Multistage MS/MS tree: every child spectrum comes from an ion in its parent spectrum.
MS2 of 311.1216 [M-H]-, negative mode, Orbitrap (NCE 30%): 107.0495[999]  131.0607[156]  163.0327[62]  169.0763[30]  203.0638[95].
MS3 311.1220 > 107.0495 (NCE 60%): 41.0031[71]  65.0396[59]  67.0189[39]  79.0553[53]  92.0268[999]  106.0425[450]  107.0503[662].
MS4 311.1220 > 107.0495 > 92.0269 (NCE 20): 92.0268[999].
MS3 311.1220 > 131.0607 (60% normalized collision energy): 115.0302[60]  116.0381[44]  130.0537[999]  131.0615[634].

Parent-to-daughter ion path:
C18H19N2OS- -(C11H12N2S)-> C7H7O- -(CH3)-> C6H4O-
C18H19N2OS- -(C10H12OS)-> C8H7N2-
1. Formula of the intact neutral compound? C18H20N2OS
2. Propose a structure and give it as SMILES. Cc1cccc(OCCCSCc2nc3ccccc3[nH]2)c1
